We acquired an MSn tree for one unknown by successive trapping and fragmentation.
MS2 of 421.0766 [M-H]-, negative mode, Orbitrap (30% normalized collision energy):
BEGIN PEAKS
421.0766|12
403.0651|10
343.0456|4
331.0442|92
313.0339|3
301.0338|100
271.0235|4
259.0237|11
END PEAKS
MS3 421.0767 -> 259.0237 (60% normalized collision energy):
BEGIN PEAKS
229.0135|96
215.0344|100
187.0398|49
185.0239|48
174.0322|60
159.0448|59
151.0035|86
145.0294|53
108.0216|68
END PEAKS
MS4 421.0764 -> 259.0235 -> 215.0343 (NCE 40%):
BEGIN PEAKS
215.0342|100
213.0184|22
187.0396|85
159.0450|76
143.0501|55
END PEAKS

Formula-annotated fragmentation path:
C19H17O11- -(C6H10O5)-> C13H7O6- -(CO2)-> C12H7O4-
{"formula": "C19H18O11", "np_class": "Shikimates and Phenylpropanoids; Xanthones", "smiles": "O=c1c2cc(O)c(O)cc2oc2cc(O)c(C3OC(CO)C(O)C(O)C3O)c(O)c12", "name": "Mangiferin"}
